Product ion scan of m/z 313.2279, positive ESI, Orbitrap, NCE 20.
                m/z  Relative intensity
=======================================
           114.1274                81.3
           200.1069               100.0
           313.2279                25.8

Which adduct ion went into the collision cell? [M+H]+
Monoisotopic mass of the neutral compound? 312.2202
Candidate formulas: C20H28N2O (+1.5 ppm), C17H29FN2O2 (-2.2 ppm), C10H26F2N8O (+2.8 ppm), C18H33O2P (-3.8 ppm), C19H33ClO (-4.4 ppm); 7 CHNOPSFCl formulas within 5 ppm
Write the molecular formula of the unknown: C20H28N2O
Major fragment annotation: 200.1069 C13H14NO+; 114.1274 C7H16N+
Canonical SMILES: CCc1ccc2[nH]c(C)c(CN3CCCCC3CC)c(=O)c2c1
